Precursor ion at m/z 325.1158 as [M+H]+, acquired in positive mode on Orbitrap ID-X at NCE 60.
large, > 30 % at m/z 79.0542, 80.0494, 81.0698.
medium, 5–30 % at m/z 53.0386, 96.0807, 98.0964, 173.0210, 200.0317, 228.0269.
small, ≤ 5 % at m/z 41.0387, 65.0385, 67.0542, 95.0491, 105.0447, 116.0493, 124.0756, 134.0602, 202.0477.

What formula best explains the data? C16H15F3N2O2
Structural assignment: O=C(c1cc2ccc(OC(F)(F)F)cc2[nH]1)N1CC2CCC1C2
